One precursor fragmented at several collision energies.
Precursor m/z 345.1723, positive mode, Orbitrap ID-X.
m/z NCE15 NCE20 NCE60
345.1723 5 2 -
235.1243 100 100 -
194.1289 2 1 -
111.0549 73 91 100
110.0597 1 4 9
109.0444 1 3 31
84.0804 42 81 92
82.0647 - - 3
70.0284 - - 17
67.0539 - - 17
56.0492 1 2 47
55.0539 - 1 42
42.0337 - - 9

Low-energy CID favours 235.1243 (C13H16FN2O+), whereas high-energy CID favours 111.0549 (C5H7N2O+).
Ionization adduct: [M+H]+
Determine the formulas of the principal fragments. 235.1243 C13H16FN2O+; 111.0549 C5H7N2O+; 109.0444 C7H6F+; 84.0804 C5H10N+; 70.0284 C3H4NO+; 67.0539 C5H7+; 56.0492 C3H6N+; 55.0539 C4H7+
Determine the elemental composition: C18H21FN4O2
Annotation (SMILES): Cc1nccc(OC2CCN(C(=O)NCc3ccc(F)cc3)CC2)n1
